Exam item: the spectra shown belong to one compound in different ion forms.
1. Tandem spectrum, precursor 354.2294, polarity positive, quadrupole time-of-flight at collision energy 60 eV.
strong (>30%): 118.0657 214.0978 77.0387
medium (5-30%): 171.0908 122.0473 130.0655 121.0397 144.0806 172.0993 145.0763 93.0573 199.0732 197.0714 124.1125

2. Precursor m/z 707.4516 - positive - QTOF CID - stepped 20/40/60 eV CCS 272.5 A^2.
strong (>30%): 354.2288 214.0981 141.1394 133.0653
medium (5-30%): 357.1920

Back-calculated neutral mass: 353.2221 from 354.2294 as [M+H]+; 353.2222 from 707.4516 as [2M+H]+.
Question: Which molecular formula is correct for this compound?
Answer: C20H27N5O
Question: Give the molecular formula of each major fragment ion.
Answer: from the [M+H]+ precursor, 214.0978 C12H12N3O+; 172.0993 C11H12N2+; 171.0908 C11H11N2+; 121.0397 C6H5N2O+; 77.0387 C6H5+
Question: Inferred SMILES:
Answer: Cc1nn(-c2ccccc2)c(C)c1NC(=O)N1CC2CCCN2CC1C
